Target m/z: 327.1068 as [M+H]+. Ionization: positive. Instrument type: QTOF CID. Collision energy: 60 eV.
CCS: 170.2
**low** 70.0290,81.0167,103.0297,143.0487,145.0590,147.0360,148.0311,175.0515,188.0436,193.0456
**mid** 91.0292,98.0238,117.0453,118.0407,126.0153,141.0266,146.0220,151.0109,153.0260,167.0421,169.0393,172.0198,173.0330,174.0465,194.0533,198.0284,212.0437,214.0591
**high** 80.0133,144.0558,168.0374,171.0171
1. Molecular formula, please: C14H13F3N4O2
2. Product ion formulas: 171.0171 C7H2F3N2+, 144.0558 C8H6N3+, 80.0133 C4H2NO+
3. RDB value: 9
4. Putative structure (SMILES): CC(C)N1C(=O)CC(Nc2nc(C(F)(F)F)ccc2C#N)C1=O
